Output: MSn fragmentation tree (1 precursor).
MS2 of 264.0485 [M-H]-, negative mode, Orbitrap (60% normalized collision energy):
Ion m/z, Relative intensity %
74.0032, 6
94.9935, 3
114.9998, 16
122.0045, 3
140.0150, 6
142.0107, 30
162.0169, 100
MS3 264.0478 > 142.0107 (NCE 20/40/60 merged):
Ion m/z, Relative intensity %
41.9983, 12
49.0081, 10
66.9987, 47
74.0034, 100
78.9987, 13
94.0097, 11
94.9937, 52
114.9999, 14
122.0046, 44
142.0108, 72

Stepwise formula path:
C10H9F3NO4- -(C4H7FO3)-> C6H2F2NO-
Question: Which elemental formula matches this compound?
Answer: C10H10F3NO4
Question: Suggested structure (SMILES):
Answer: CC(O)(Cn1cc(C(F)(F)F)ccc1=O)C(=O)O
